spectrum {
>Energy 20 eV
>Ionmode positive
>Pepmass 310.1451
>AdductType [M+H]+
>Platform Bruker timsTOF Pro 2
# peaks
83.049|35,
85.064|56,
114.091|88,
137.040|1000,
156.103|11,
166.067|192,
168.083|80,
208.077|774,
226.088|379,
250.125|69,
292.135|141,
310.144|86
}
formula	C16H20FNO4
smiles	Cc1ccc(F)c(C(=O)N(CCC(=O)O)C2CCOCC2)c1
